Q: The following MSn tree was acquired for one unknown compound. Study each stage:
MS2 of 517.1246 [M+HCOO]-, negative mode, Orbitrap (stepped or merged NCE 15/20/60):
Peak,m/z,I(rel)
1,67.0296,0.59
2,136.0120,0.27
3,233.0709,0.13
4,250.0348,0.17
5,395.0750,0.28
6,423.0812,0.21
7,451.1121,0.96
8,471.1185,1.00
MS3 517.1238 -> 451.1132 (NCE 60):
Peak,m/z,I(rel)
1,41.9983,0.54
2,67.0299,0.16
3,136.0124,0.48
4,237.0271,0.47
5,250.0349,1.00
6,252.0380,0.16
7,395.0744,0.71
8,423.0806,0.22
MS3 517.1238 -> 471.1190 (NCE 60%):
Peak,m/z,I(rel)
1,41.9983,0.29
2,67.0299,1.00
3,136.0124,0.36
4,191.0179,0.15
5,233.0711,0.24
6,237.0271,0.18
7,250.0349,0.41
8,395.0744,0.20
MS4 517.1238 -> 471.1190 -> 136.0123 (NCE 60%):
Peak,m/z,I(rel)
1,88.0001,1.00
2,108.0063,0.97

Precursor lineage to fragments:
C23H17F4N6O4- -(CH3FO2)-> C22H14F3N6O2-
C23H17F4N6O4- -(CH2O2)-> C22H15F4N6O2- -(C19H14FN3O2)-> C3HF3N3-
{"formula": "C22H16F4N6O2", "smiles": "O=C(c1cc(Cc2n[nH]c(=O)c3ccccc23)ccc1F)N1CCn2nc(C(F)(F)F)nc2C1", "name": "Fluzoparib"}
